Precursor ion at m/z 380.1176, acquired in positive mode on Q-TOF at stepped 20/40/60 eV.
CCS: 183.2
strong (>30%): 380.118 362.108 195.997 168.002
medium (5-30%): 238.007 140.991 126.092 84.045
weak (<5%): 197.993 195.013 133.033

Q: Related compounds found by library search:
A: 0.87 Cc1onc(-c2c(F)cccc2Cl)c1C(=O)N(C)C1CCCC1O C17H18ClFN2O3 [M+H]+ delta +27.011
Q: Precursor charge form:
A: [M+H]+
Q: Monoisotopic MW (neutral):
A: 379.1099
Q: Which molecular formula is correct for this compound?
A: C18H19ClFN3O3
Q: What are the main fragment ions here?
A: 362.108 C18H18ClFN3O2+, 238.007 C11H6ClFNO2+, 195.997 C9H4ClFNO+, 168.002 C8H4ClFN+, 126.092 C7H12NO+, 84.045 C4H6NO+
Q: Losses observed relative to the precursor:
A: H2O (water) to 362.108
Q: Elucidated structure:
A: Cc1onc(-c2c(F)cccc2Cl)c1C(=O)NC1CCN(C(C)C)C1=O
Q: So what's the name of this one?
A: 3-(2-chloro-6-fluorophenyl)-5-methyl-N-[2-oxo-1-(propan-2-yl)pyrrolidin-3-yl]-1,2-oxazole-4-carboxamide
